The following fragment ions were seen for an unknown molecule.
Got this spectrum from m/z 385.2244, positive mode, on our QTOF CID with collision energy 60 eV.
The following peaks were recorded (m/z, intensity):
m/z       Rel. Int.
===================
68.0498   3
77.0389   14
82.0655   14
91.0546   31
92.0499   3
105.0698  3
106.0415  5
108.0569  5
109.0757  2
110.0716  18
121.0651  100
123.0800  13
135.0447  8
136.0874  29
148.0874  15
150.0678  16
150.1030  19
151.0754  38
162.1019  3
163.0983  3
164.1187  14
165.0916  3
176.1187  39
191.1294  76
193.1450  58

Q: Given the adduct [M+H]+, what is the neutral mass? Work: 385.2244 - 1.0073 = 384.2171 Da.
Within 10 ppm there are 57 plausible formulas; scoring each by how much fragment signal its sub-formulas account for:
C18H29FN4O4 -0.4 ppm, 100%
C14H28N10OS +0.8 ppm, 100%
C19H33N2O4P -1.7 ppm, 100%
C21H28N4O3 +2.6 ppm, 100%
Result: C21H28N4O3 (+2.6 ppm, RDBE 10). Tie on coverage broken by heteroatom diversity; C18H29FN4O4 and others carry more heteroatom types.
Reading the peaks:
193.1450 C10H17N4+, loss of C11H12O3
191.1294 C10H15N4+, loss of C11H14O3
176.1187 C10H14N3+, loss of C11H15NO3
151.0754 C9H11O2+, loss of C12H18N4O
150.1030 C8H12N3+, loss of C13H17NO3
136.0874 C7H10N3+, loss of C14H19NO3
121.0651 C8H9O+, loss of C13H20N4O2
110.0716 C5H8N3+, loss of C16H21NO3
91.0546 C7H7+, loss of C14H22N4O3; benzyl/tropylium
The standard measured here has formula C21H28N4O3 and structure C1CC1c1nc(C2CCN(C(=O)CCc3cc(OC)ccc3OC)CC2)n[nH]1.
